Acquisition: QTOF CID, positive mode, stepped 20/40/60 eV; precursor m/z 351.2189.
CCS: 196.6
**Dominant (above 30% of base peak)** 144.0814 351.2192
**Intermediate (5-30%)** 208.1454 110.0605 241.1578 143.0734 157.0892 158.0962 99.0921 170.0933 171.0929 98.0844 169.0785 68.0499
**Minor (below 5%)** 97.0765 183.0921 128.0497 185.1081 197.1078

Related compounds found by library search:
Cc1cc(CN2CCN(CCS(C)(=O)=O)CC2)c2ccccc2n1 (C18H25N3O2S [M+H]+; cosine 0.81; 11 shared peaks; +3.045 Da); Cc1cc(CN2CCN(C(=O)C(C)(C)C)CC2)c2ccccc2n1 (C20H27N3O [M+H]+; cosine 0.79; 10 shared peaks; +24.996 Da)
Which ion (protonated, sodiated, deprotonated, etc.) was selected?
[M+H]+
Calculate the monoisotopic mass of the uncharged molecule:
350.2107
Write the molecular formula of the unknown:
C21H26N4O
Major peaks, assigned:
208.1454 C11H18N3O+; 144.0814 C10H10N+; 110.0605 C6H8NO+
Structure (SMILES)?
Cc1cc(CN2CCN(Cc3c(C)noc3C)CC2)c2ccccc2n1
